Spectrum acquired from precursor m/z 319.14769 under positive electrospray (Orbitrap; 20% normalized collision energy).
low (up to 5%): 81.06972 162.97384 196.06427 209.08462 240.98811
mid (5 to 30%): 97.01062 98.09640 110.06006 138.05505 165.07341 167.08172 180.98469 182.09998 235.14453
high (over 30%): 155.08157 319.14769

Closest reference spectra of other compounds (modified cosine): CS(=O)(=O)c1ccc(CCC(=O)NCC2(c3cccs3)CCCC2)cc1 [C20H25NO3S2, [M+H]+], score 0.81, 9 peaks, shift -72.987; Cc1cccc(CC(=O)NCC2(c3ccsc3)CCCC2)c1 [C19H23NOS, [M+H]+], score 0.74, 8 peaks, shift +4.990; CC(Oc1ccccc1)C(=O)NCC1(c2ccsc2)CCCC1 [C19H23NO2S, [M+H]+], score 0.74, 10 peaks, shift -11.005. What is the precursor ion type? [M+H]+. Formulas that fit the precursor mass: C15H16F2N6 (-0.1 ppm), C17H22N2O2S (+0.7 ppm), C14H20F2N2O4 (+4.1 ppm), C8H23ClN6O5 (-4.5 ppm); 24 CHNOPSFCl formulas within 5 ppm. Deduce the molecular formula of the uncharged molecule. C17H22N2O2S. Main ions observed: 235.14453 C13H19N2O2+, 182.09998 C10H16NS+, 167.08172 C8H11N2O2+, 165.07341 C10H13S+, 155.08157 C7H11N2O2+, 138.05505 C7H8NO2+, 98.09640 C6H12N+, 97.01062 C5H5S+. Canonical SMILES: Cc1noc(C)c1CC(=O)NCC1(c2cccs2)CCCC1.
